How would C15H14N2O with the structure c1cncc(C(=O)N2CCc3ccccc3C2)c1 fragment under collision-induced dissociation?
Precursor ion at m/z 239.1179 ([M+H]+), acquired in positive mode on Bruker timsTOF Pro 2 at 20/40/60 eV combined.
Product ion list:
S [30-100%] at m/z 80.049, 108.045, 132.081, 239.119.
M [5-30%] at m/z 78.034, 79.042, 105.070, 115.054, 117.058, 135.056, 142.065.
W [0-5%] at m/z 107.061, 130.066.
